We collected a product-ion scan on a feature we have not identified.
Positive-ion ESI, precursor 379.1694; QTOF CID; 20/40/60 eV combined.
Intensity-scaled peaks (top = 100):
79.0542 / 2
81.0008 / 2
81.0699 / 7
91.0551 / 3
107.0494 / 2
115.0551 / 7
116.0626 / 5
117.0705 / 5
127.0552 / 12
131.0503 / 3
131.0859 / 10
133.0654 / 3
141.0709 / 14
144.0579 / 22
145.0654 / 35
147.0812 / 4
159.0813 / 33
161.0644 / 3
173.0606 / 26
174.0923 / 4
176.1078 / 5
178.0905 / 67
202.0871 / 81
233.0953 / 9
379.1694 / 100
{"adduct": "[M+H]+", "formula": "C19H26N2O4S", "smiles": "CS(=O)(=O)C1CCC(NC(=O)N2CC=C(c3ccc(O)cc3)CC2)CC1", "name": "4-(4-hydroxyphenyl)-N-(4-methanesulfonylcyclohexyl)-1,2,3,6-tetrahydropyridine-1-carboxamide"}
